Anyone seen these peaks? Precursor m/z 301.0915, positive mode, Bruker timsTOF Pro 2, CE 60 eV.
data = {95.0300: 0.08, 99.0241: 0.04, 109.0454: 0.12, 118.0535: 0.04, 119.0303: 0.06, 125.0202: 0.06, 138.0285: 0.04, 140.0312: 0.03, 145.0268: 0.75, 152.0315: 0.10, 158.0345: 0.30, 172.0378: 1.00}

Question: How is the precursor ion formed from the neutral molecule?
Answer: [M+H]+
Question: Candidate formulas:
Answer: C14H15ClF2N2O (+0.4 ppm), C9H13ClN8O2 (-2.6 ppm), C12H11F3N4O2 (+2.7 ppm), C17H14ClFN2 (+4.2 ppm), C7H12ClF3N8 (+5.6 ppm); 47 CHNOPSFCl formulas within 10 ppm
Question: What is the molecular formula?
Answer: C12H11F3N4O2
Question: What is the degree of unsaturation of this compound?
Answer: 8
Question: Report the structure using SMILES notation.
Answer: CCC(C(=O)O)n1nnc(-c2cccc(C(F)(F)F)c2)n1
